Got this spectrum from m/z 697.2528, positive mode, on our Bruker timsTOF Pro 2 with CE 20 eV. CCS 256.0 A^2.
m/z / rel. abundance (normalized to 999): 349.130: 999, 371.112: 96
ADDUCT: [2M+H]+
FORMULA: C19H16N4O3
PRECURSOR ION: C38H33N8O6+
FRAGMENTS: 349.130 C19H17N4O3+
